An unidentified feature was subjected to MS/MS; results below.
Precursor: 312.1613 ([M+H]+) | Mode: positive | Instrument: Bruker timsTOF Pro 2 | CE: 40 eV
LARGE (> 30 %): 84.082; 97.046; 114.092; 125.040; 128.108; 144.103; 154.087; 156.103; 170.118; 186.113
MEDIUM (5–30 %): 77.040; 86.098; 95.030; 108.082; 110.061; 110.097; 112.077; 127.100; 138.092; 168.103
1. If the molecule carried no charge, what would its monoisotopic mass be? 311.1533
2. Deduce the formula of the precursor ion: C16H23FNO4+
3. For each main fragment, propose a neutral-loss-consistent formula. 186.113 C9H16NO3+, 156.103 C8H14NO2+, 144.103 C7H14NO2+, 128.108 C7H14NO+, 125.040 C7H6FO+, 114.092 C6H12NO+, 97.046 C6H6F+, 84.082 C5H10N+
4. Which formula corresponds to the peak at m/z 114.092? C6H12NO+
5. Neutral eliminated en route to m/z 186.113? C7H7FO
6. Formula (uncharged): C16H22FNO4
7. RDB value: 6
8. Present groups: amide; methoxy; benzene ring; morpholine; aryl fluoride
9. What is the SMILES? COCC1CN(C(=O)COc2ccccc2F)CC(C)(C)O1
10. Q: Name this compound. 2-(2-fluorophenoxy)-1-[6-(methoxymethyl)-2,2-dimethylmorpholin-4-yl]ethan-1-one
